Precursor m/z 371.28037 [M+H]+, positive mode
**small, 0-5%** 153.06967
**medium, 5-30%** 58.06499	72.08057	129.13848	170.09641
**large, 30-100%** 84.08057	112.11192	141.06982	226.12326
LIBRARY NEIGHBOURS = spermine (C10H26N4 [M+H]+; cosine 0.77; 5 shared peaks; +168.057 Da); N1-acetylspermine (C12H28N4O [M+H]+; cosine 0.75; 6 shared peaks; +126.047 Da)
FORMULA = C22H34N4O
FRAGMENTS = 226.12326 C15H16NO+, 170.09641 C12H12N+, 141.06982 C11H9+, 129.13848 C7H17N2+, 112.11192 C7H14N+, 84.08057 C5H10N+, 72.08057 C4H10N+, 58.06499 C3H8N+
CLASS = Benzenoids > Naphthalenes
GROUPS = amide; primary amine; secondary amine; benzene ring
SMILES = NCCCNCCCCNCCCNC(=O)Cc1cccc2ccccc12
NAME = Naspm
INSTRUMENT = Orbitrap ID-X
COLLISION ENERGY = NCE 60
